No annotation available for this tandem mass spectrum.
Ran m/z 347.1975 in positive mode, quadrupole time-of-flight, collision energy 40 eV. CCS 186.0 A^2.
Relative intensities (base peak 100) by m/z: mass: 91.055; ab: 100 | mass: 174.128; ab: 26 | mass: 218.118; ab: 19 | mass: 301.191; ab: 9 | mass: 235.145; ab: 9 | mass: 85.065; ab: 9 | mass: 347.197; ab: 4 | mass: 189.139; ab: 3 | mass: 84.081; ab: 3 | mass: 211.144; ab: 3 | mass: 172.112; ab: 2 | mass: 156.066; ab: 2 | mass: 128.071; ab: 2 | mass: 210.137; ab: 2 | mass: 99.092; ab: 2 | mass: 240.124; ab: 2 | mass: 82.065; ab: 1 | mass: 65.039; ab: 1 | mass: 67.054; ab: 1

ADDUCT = [M+H]+
FORMULA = C19H26N2O4
SMILES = c1ccc(CN2CCCC(NC(=O)C3CCCCO3)(C(=O)O)C2)cc1
